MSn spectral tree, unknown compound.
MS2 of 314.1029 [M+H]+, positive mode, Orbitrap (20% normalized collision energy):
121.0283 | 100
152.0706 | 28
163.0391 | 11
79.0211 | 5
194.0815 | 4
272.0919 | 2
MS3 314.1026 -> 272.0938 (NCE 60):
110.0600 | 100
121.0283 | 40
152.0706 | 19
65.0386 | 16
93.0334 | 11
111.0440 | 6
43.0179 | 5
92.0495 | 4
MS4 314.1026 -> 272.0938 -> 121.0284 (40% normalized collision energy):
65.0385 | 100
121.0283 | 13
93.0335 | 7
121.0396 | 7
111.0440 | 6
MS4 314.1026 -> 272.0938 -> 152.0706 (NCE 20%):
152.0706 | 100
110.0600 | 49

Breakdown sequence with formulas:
C17H16NO5+ -(C2H2O)-> C15H14NO4+ -(C8H9NO2)-> C7H5O2+
C17H16NO5+ -(C2H2O)-> C15H14NO4+ -(C7H4O2)-> C8H10NO2+
Formula: C17H15NO5
Name: Parcetasal
Smiles: CC(=O)Nc1ccc(OC2(C)OC(=O)c3ccccc3O2)cc1
